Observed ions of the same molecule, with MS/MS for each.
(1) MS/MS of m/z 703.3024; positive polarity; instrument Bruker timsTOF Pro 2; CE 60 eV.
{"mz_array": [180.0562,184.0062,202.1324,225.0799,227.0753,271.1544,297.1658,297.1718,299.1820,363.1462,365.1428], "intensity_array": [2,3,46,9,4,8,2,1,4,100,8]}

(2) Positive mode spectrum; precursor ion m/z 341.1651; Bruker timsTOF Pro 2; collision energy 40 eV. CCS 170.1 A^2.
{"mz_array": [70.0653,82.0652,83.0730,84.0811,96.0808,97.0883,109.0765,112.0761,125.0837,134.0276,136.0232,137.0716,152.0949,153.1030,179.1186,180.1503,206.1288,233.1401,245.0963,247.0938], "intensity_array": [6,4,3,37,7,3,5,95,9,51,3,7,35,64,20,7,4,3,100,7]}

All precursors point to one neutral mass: 340.1566 from 703.3024 as [2M+Na]+; 340.1578 from 341.1651 as [M+H]+.
Question: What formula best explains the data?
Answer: C15H24N4O3S
Question: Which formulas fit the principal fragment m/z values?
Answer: from the [2M+Na]+ precursor, 363.1462 C15H24N4NaO3S+; 225.0799 C9H13N4OS+; 202.1324 C10H17N3Na+; 184.0062 C7H6NO3S+
Question: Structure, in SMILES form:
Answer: Cc1cc(C)n(CC2CCCN2C(=O)CN2CCCS2(=O)=O)n1
